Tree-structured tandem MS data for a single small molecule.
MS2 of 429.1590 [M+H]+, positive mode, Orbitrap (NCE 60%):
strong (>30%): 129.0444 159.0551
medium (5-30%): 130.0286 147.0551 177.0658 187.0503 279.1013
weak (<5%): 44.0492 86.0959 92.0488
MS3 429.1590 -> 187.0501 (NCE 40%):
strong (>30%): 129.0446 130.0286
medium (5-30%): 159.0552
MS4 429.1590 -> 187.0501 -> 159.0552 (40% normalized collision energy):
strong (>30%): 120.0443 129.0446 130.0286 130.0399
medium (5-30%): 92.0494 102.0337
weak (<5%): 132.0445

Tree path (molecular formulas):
C21H25N4O4S+ -(C11H18N2O2S)-> C10H7N2O2+ -(CO)-> C9H7N2O+
Provide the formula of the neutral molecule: C21H24N4O4S. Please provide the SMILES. c1cc(S(=O)(=O)N(C)CCCC)ccc1NC(=O)Cn1cnc2ccccc2c1=O.
